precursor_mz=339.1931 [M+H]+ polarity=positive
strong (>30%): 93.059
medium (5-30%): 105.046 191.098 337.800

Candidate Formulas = C18H22N6O (+0.9 ppm), C17H35ClS2 (-3.1 ppm), C14H30N2O5S (-5.1 ppm), C22H26O3 (-7.0 ppm); 36 CHNOPSFCl formulas within 10 ppm
Formula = C18H22N6O
Precursor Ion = C18H23N6O+
Groups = lactam; nitrile; pyridine; pyrazole
Smiles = CCN1C(=O)CCC(CNc2ncccc2C#N)C1c1cnn(C)c1
Instrument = Bruker timsTOF Pro 2
Collision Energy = stepped 20/40/60 eV
Ccs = 205.3
